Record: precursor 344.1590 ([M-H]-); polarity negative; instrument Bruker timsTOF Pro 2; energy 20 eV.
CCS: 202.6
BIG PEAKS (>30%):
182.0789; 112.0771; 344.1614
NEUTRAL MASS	345.1664
CANDIDATE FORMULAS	C16H22F3N3O2 (-0.4 ppm), C18H26ClF2NO (-2.4 ppm), C16H28ClN3OS (+6.1 ppm), C15H30Cl2FNO2 (+7.3 ppm); 44 CHNOPSFCl formulas within 10 ppm
FORMULA	C16H22F3N3O2
FRAGMENTS	112.0771 C6H10NO-
SMILES	Cc1cc(C)c(NC(=O)N2CC(C(F)(F)F)OC(C)(C)C2)c(C)n1
